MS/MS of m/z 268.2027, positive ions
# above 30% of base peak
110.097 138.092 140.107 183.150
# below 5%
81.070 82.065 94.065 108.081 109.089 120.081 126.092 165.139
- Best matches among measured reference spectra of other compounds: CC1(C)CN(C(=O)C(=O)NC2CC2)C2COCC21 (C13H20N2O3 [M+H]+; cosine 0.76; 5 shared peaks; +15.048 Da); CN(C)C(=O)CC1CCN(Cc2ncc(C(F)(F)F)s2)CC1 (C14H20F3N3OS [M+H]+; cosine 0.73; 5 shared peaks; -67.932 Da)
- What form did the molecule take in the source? [M+H]+
- How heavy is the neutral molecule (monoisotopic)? 267.1947
- Candidate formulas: C11H26FN3O3 (-1.5 ppm), C14H25N3O2 (+2.8 ppm), C9H26ClN7 (+6.0 ppm), C7H22FN9O (+8.6 ppm); 5 CHNOPSFCl formulas within 10 ppm
- What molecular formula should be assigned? C14H25N3O2
- What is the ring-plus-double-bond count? 4
- Annotated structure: C=CCNC(=O)C(C)N1CCC(C(=O)NCC)CC1
- Instrument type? Bruker timsTOF Pro 2
- Collision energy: 40 eV
